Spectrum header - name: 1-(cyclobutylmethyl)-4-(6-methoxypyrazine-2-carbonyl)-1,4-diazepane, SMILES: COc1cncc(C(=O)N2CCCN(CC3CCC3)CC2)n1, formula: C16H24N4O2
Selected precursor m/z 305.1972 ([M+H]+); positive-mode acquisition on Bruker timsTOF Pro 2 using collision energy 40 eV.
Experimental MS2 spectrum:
```text
237.136/2.8
220.109/6.6
194.093/36.3
192.078/5.7
180.078/15.0
166.062/44.2
139.051/2.9
137.035/63.1
136.052/15.9
127.051/2.6
124.113/4.2
109.040/100.0
```
CCS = 170.3
